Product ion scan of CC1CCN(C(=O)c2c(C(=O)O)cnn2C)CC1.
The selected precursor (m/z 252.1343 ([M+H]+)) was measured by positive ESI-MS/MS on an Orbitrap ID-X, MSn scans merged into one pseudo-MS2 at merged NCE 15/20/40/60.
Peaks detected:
strong (>30%): 109.0396 137.0346 234.1241
medium (5-30%): 42.0339 53.0386 82.0287 155.0452 206.1290 216.1134
weak (<5%): 53.0022 54.0338 252.1347
